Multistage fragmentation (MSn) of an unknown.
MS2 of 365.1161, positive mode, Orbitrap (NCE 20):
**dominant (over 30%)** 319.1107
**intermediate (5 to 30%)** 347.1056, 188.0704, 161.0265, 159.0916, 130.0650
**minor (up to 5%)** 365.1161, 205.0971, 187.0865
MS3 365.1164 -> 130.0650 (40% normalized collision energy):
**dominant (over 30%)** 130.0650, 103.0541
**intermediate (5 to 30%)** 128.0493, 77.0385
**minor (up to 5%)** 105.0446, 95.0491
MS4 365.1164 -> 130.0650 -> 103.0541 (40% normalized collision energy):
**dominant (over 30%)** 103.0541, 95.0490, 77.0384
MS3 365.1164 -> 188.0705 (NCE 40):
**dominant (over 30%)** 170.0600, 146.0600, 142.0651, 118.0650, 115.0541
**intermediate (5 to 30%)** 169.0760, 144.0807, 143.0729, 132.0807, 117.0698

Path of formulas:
C17H21N2O5S+ -(C8H13NO5S)-> C9H8N+ -(CHN)-> C8H7+
C17H21N2O5S+ -(C6H11NO3S)-> C11H10NO2+
ADDUCT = [M+H]+
FORMULA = C17H20N2O5S
SMILES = O=C(CC1CCS(=O)(=O)C1)NC(Cc1c[nH]c2ccccc12)C(=O)O
